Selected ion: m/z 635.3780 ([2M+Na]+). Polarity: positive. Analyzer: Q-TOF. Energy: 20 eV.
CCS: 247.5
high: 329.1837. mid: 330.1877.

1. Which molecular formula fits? C17H26N2O3
2. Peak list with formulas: 329.1837 C17H26N2NaO3+
